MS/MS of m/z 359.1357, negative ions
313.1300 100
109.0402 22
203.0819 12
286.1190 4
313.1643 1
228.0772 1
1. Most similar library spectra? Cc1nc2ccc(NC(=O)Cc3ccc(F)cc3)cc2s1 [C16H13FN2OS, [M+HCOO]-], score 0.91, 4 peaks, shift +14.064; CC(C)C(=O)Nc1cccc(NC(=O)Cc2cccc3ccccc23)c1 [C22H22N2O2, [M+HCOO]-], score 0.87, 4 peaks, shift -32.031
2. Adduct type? [M+HCOO]-
3. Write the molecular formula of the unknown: C16H18N4O3
4. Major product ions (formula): 313.1300 C16H17N4O3-; 286.1190 C15H16N3O3-; 203.0819 C11H11N2O2-; 109.0402 C5H5N2O-
5. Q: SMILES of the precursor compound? O=C(c1cncc(O)c1)N1CCCCC1c1noc(C2CC2)n1
6. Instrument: Orbitrap ID-X
7. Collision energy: NCE 20%
